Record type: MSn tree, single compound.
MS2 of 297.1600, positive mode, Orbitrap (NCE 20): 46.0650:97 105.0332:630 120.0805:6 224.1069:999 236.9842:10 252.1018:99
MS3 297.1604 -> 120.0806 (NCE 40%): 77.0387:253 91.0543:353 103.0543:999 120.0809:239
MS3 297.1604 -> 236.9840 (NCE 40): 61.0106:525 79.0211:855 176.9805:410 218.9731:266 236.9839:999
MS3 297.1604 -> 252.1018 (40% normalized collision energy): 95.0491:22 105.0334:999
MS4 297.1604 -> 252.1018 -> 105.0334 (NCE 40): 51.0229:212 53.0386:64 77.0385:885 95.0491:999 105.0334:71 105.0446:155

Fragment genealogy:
C18H21N2O2+ -(C10H11NO2)-> C8H10N+
C18H21N2O2+ -(C2H7N)-> C16H14NO2+ -(C9H9NO)-> C7H5O+
- Identify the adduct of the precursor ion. [M+H]+
- What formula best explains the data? C18H20N2O2
- Please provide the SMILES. CCNC(=O)C(Cc1ccccc1)NC(=O)c1ccccc1
